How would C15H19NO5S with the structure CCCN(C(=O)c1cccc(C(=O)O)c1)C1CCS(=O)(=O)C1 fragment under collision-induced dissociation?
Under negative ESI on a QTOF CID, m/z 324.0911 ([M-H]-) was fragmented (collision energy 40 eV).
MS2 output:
63.9632:3(O2S-) 64.9707:2(HO2S-) 77.0406:14(C6H5-) 78.9861:3(CH3O2S-) 90.9864:63(C2H3O2S-) 112.0760:4(C6H10NO-) 119.0497:6 159.0676:2 162.0931:100(C10H12NO-) 202.1240:6(C13H16NO-) 206.0818:3(C11H12NO3-)
Ion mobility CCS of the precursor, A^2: 180.3
